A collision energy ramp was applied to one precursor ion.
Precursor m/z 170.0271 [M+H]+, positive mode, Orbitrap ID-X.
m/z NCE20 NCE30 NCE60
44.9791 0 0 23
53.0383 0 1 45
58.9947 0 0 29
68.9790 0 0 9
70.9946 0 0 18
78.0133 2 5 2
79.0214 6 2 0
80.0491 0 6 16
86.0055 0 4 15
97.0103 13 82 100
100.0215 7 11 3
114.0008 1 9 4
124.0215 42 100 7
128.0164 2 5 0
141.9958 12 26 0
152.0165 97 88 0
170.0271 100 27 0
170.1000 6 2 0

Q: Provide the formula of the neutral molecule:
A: C7H7NO2S
Q: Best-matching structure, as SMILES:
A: O=C(O)c1scnc1C1CC1
